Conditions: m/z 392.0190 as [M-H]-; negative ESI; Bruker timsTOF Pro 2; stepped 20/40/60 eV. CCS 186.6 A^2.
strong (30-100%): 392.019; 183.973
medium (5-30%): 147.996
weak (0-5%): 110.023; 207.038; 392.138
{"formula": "C15H12Cl2F3N3O2", "fragments": "183.973 C8H4Cl2N-; 147.996 C8H3ClN-", "smiles": "O=C1C(NC(=O)c2[nH]c3ccc(Cl)cc3c2Cl)CCN1CC(F)(F)F"}
